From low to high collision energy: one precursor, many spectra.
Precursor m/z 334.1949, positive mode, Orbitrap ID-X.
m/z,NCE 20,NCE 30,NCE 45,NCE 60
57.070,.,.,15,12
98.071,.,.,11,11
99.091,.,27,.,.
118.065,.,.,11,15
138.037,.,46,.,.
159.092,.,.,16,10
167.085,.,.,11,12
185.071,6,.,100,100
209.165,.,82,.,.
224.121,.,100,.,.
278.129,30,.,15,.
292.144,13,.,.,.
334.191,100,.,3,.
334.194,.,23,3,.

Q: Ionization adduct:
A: [M+H]+
Q: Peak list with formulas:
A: 224.121 C11H18N3S+, 209.165 C12H21N2O+, 138.037 C7H8NS+, 118.065 C8H8N+, 99.091 C5H11N2+, 57.070 C4H9+
Q: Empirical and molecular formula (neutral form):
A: C18H27N3OS
Q: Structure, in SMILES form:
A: O=C(CC1CCCC1)N1CCN(Cc2nc(C3CC3)cs2)CC1
